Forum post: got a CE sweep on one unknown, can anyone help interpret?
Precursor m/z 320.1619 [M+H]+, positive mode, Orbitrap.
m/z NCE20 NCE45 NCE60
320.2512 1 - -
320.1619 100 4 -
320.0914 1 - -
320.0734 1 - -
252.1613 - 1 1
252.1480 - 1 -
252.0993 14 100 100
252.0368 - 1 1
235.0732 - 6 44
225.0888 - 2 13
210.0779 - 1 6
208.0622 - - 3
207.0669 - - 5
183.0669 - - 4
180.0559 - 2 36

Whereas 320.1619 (C17H18N7+) is the most intense fragment under gentle conditions, 252.0993 (C12H10N7+) prevails under harsh ones.
Fragments	252.0993 C12H10N7+; 235.0732 C12H7N6+
Formula	C17H17N7
Smiles	c1cc2cc(-c3nn(C4CCCC4)c4ncnc(N)c34)cnc2[nH]1
